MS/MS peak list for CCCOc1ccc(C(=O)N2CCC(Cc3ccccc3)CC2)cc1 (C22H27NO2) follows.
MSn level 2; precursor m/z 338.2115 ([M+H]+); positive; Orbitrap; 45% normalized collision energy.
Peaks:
strong (>30%): 121.028 163.075
medium (5-30%): 91.054 117.070 338.212
weak (<5%): 135.044 149.060
